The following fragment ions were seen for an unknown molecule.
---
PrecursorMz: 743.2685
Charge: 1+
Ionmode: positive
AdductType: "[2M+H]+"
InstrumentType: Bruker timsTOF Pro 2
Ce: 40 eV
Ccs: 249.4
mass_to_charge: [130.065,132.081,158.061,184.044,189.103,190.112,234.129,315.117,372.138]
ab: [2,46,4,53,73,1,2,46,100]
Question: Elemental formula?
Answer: C19H21N3O3S
Question: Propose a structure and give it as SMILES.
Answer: c1c(C(=O)N(C)C(C)c2cccc(S(N)(=O)=O)c2)[nH]c2cc(C)ccc12
